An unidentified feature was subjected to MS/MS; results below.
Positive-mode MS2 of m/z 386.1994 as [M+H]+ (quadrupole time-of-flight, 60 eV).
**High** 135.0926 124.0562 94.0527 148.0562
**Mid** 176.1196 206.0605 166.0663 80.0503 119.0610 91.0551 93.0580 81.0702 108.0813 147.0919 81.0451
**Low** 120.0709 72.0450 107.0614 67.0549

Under [M+H]+, neutral M equals 386.1994 - 1.0073 = 385.1921 Da.
Formula: C20H24FN5O2, +1.9 ppm, RDBE 11 (one of 57 candidates at 10 ppm).
Main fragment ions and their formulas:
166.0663 C9H9FNO+, loss of C11H16N4O
148.0562 C9H7FN+, loss of C11H18N4O2
147.0919 C9H11N2+, loss of C11H14FN3O2
124.0562 C7H7FN+, loss of C13H18N4O2
81.0451 C4H5N2+, loss of C16H20FN3O2
The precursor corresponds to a C20H24FN5O2 species with structure NC(=O)CCN(C(=O)CN1CCc2c(ncn2C2CC2)C1)c1ccc(F)cc1.
